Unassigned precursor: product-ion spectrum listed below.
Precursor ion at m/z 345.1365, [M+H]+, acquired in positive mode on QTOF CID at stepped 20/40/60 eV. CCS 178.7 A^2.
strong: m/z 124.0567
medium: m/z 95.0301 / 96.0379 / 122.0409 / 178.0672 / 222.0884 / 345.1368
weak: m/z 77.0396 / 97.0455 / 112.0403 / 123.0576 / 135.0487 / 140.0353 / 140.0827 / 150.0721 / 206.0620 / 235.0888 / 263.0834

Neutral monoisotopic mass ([M+H]+): 345.1365 - 1.0073 = 344.1292 Da
Within 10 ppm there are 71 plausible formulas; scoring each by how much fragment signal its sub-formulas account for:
C10H17FN10OS +0.2 ppm, 100%
C14H18F2N4O4 -1.1 ppm, 100%
C17H17FN4O3 +2.2 ppm, 100%
C15H22FN2O4P -2.6 ppm, 100%
C12H18ClFN8O +4.7 ppm, 100%
The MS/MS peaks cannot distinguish C17H17FN4O3 from C14H18F2N4O4. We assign C17H17FN4O3 (+2.2 ppm error, RDBE 11).
So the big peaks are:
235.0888 C12H12FN2O2+, loss of C5H6N2O
222.0884 C10H12N3O3+, loss of C7H6FN
178.0672 C10H9FNO+, loss of C7H9N3O2
124.0567 C7H7FN+, loss of C10H11N3O3
122.0409 C7H5FN+, loss of C10H13N3O3
97.0455 C6H6F+, loss of C11H12N4O3
95.0301 C6H4F+, loss of C11H14N4O3
These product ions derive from O=C(NCc1nc(C2CC2)no1)C1CC(=O)N(c2ccc(F)cc2)C1, molecular formula C17H17FN4O3.
